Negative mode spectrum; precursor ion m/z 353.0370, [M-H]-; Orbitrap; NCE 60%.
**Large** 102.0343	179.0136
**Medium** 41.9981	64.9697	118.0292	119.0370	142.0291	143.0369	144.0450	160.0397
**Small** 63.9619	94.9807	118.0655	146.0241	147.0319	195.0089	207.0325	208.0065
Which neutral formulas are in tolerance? C15H15ClN2O4S (+0.5 ppm), C18H12Cl2N4 (+1.1 ppm), C23H11ClO2 (-1.4 ppm), C9H19FO9S2 (-3.3 ppm), C17H16Cl2O4 (+4.8 ppm); 78 CHNOPSFCl formulas within 5 ppm
Which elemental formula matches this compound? C15H15ClN2O4S
Write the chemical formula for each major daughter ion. 144.0450 C9H6NO-; 102.0343 C7H4N-; 64.9697 HO2S-
Please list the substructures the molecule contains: lactam; sulfonamide; benzene ring; furan; aryl chloride
Proposed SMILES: CN(Cc1ccco1)S(=O)(=O)c1cc2c(cc1Cl)CCC(=O)N2
Name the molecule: 6-chloro-N-[(furan-2-yl)methyl]-N-methyl-2-oxo-1,2,3,4-tetrahydroquinoline-7-sulfonamide
